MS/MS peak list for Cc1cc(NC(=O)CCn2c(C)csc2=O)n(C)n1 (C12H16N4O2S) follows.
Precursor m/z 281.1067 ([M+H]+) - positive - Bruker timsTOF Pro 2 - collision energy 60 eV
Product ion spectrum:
73.012 3
81.046 2 C4H5N2+
88.023 3 C3H6NS+
95.061 12 C5H7N2+
96.057 4 C4H6N3+
97.064 24
100.022 8 C4H6NS+
110.072 3 C5H8N3+
112.088 100 C5H10N3+
113.072 2
116.017 36 C4H6NOS+
138.067 3 C6H8N3O+
Ion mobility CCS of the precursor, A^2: 162.0
